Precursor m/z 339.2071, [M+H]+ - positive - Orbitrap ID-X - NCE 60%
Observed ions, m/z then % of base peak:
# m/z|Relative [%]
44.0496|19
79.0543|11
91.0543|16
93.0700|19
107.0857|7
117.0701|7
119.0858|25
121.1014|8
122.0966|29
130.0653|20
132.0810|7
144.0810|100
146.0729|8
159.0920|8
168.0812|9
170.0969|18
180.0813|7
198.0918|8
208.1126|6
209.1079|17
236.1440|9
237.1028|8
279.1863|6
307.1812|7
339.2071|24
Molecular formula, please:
C21H26N2O2
Annotated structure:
C12(C(=O)OC)CC3CC(CC)C1N(CCc1c2[nH]c2ccccc12)C3
Q: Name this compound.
Coronaridine
Best-documented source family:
Apocynaceae
